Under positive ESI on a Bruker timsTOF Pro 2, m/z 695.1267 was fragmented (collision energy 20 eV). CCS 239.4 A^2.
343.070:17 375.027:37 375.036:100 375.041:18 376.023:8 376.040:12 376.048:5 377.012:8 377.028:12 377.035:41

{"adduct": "[2M+H]+", "neutral_mass": "347.0592", "formula": "C17H15Cl2N3O"}
